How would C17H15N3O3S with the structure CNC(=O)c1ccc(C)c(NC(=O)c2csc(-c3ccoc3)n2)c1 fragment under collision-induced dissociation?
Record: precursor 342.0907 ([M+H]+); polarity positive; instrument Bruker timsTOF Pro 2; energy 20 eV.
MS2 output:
105.0703 3
134.0605 10 C8H8NO+
141.1029 2
147.0923 19 C9H11N2+
147.1172 4
177.9962 61 C8H4NO2S+
179.9932 3
183.1134 7
311.0489 100 C16H11N2O3S+
313.0477 7
324.0807 7 C17H14N3O2S+
342.0910 15 C17H16N3O3S+
Ion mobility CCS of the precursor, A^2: 184.7
